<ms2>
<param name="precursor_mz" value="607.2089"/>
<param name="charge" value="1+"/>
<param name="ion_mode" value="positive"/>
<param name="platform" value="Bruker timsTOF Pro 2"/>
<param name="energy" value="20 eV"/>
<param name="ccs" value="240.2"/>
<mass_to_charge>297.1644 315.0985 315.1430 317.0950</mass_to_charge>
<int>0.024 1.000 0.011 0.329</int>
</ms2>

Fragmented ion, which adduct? [2M+Na]+
Exact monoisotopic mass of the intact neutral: 292.1091
Top-ranked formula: C14H17ClN4O
Interpreted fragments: 315.0985 C14H17ClN4NaO+
